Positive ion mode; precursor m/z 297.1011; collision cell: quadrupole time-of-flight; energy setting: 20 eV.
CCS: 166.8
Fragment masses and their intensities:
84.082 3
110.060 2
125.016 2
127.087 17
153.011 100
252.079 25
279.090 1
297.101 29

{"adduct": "[M+H]+", "formula": "C14H17ClN2O3", "smiles": "Cc1cc(C(=O)N2CCCC(O)(C(N)=O)C2)ccc1Cl"}
